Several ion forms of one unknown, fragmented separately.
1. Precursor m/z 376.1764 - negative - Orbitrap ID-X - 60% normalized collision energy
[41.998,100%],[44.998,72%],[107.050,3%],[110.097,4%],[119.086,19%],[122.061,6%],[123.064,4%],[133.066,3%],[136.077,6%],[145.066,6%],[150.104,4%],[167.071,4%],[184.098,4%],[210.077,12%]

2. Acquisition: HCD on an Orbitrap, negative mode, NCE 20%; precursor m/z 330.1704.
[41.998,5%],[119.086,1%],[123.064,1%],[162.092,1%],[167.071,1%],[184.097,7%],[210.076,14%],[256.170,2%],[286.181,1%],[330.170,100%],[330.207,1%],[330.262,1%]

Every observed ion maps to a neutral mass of 331.1782 from 376.1764 as [M+HCOO]-; 331.1777 from 330.1704 as [M-H]-.
1. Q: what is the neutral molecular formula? C19H25NO4
2. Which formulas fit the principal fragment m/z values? from the [M-H]- precursor, 210.076 C10H12NO4-; 184.097 C9H14NO3-; 41.998 CNO-
3. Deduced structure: CCc1ccccc1CC(=O)NC1CCOC2(C1)CC(C(=O)O)C2
